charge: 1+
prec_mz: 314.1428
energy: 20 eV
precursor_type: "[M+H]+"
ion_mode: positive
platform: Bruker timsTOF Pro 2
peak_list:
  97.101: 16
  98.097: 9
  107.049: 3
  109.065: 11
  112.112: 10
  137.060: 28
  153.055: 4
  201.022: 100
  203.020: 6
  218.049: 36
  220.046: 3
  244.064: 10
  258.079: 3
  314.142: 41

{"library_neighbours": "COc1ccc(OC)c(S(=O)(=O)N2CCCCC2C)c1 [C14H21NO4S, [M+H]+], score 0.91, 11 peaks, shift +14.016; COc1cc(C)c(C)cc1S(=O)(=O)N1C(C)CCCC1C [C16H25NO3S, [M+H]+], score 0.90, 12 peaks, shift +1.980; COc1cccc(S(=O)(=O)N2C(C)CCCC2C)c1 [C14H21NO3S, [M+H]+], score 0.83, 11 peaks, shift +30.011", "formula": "C15H23NO4S", "fragments": "218.049 C8H12NO4S+, 201.022 C8H9O4S+, 137.060 C8H9O2+, 109.065 C7H9O+, 97.101 C7H13+", "groups": "methoxy, sulfonamide, benzene ring, piperidine", "smiles": "CC1CCCC(C)N1S(=O)(=O)c1cc(OC)ccc1OC"}
